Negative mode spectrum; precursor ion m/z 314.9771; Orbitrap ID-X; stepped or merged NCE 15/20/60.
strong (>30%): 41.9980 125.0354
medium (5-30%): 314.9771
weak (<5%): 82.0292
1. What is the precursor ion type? [M-H]-
2. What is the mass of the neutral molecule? 315.9840
3. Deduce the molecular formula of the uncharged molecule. C12H10Cl2N2O2S
4. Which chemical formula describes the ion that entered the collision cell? C12H9Cl2N2O2S-
5. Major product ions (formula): 125.0354 C5H5N2O2-; 41.9980 CNO-
6. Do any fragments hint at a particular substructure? 41.9980 = cyanate
7. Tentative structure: O=c1[nH]c(CSCc2ccc(Cl)cc2Cl)cc(=O)[nH]1
